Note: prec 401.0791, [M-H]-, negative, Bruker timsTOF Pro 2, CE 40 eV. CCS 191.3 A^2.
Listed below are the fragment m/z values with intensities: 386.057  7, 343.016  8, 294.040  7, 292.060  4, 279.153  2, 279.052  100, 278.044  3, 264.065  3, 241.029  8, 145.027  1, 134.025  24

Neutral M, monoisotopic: 402.0861. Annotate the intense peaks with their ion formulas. 386.057 C16H13F3N2O4S-, 294.040 C14H10F2NO2S-, 292.060 C15H9F3NO2-. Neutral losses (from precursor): CH3 (a methyl radical) to 386.057. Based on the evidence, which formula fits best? C17H17F3N2O4S. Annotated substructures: amide, methoxy, sulfonamide, benzene ring, trifluoromethyl. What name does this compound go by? N-[3-(dimethylsulfamoyl)-4-methoxyphenyl]-4-(trifluoromethyl)benzamide. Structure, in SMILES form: COc1ccc(NC(=O)c2ccc(C(F)(F)F)cc2)cc1S(=O)(=O)N(C)C.
